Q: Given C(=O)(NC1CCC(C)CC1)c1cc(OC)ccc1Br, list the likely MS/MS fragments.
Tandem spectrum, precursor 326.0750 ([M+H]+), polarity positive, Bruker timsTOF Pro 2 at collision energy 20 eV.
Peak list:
{97.102; 5 = C7H13+ | 108.058; 3 = C7H8O+ | 186.976; 8 = C7H8BrO+ | 212.956; 3 = C8H6BrO2+ | 229.982; 89 = C8H9BrNO2+ | 326.076; 100 = C15H21BrNO2+}
Collision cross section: 167.6
